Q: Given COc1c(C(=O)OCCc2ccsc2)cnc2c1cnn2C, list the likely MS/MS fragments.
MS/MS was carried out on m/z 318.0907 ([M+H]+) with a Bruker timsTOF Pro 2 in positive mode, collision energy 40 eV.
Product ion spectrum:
moz: [208.0726,190.0618,176.0462,164.0823,162.0670,149.0584,148.0509,132.0561,125.0423,120.0565,111.0266,97.0108,93.0448,77.0387]
int: [0.72,0.03,1.00,0.06,0.04,0.06,0.08,0.16,0.06,0.04,0.23,0.05,0.03,0.04]
label: ["C9H10N3O3+","C9H8N3O2+","C8H6N3O2+","C8H10N3O+","C8H8N3O+",null,"C7H6N3O+","C7H6N3+",null,"C6H6N3+","C6H7S+","C5H5S+",null,null]
Collision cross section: 170.3
